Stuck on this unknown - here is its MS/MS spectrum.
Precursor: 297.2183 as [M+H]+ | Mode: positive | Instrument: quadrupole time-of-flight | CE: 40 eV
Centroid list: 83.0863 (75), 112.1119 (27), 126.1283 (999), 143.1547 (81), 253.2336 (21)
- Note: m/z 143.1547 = C8H19N2+
- Formula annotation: C16H28N2O3
- What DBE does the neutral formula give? 4
- Tentative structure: CC(NC(=O)C(C(=O)O)C1CCCC1)C1CCN(C)CC1
